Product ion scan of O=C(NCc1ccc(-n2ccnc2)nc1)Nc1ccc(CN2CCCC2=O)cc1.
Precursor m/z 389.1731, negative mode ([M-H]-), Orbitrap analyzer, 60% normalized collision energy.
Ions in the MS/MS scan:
0-5%: m/z 67.0297 [C3H3N2-]
5-30%: m/z 144.0562 [C8H6N3-],41.9981 [CNO-]
30-100%: m/z 84.0450 [C4H6NO-]
